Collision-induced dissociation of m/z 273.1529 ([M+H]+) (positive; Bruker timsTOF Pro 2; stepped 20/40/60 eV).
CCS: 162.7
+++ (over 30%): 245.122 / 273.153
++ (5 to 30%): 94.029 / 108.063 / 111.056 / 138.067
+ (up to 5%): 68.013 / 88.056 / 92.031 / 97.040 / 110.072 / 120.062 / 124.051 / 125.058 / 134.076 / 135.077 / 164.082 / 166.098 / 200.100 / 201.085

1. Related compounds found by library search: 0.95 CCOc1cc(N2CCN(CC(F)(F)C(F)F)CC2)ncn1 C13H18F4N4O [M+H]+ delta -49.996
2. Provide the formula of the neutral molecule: C12H18F2N4O
3. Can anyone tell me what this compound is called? 4-[4-(2,2-difluoroethyl)piperazin-1-yl]-6-ethoxypyrimidine
4. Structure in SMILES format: C1CN(CC(F)F)CCN1c1cc(OCC)ncn1
